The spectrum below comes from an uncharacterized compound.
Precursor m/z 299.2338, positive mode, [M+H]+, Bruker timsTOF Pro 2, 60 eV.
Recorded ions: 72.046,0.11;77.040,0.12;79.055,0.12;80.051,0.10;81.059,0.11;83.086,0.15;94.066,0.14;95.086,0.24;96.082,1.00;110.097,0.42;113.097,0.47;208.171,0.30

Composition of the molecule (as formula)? C16H30N2O3. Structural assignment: O=C(CC1(O)CCCN(CCC2CCOCC2)C1)N(C)C.
